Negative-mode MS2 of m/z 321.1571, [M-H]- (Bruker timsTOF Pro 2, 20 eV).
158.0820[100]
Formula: C15H22N4O4. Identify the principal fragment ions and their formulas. 158.0820 C7H12NO3-. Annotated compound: 1-[(3-cyclopropyl-1-methyl-1H-pyrazol-4-yl)carbamoyl]-3-(methoxymethyl)pyrrolidine-3-carboxylic acid. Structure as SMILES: COCC1(C(=O)O)CCN(C(=O)Nc2cn(C)nc2C2CC2)C1.
